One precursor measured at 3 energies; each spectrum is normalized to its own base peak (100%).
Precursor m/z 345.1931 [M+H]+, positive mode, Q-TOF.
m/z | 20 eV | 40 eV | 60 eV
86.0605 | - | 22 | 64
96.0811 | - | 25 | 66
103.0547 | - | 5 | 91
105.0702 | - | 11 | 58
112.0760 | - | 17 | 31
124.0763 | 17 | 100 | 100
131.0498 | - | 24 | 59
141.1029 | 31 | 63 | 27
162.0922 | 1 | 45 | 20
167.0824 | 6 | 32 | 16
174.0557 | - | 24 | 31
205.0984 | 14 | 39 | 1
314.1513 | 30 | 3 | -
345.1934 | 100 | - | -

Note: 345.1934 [C18H25N4O3+] is the top peak at low CE, replaced by 124.0763 [C7H10NO+] once the energy is high.
Question: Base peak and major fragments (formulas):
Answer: 314.1513 C17H20N3O3+, 205.0984 C11H13N2O2+, 174.0557 C10H8NO2+, 167.0824 C8H11N2O2+, 162.0922 C10H12NO+, 141.1029 C7H13N2O+, 131.0498 C9H7O+, 124.0763 C7H10NO+
Question: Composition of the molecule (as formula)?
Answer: C18H24N4O3
Question: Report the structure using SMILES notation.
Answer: CNC(=O)c1cccc(CCNC(=O)N2CC(N3CCCC3=O)C2)c1
